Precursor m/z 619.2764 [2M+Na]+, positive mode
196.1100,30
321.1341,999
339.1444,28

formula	C16H18N4O2
smiles	Cc1ccc(C)c2c(C)c(C(=O)NCc3cnn(C)n3)oc12
name	3,4,7-trimethyl-N-[(2-methyl-2H-1,2,3-triazol-4-yl)methyl]-1-benzofuran-2-carboxamide
instrument	Bruker timsTOF Pro 2
collision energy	60 eV
ccs	233.4
